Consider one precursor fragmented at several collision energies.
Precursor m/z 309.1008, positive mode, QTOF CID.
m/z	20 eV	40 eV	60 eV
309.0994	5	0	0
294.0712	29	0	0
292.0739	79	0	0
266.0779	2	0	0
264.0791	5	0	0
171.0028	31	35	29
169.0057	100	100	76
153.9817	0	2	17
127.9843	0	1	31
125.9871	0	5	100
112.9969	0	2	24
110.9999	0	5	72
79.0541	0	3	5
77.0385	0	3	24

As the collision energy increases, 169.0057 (C8H6ClO2+) gives way to 125.9871 (C6H3ClO+) as the dominant ion.
1. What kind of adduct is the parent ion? [M+H]+
2. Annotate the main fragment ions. 292.0739 C15H15ClNO3+, 169.0057 C8H6ClO2+, 153.9817 C7H3ClO2+, 125.9871 C6H3ClO+, 110.9999 C6H4Cl+, 77.0385 C6H5+
3. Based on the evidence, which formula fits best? C15H17ClN2O3
4. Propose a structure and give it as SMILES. COc1cc(Cl)ccc1C(=O)N1C2CCC1(C(N)=O)CC2
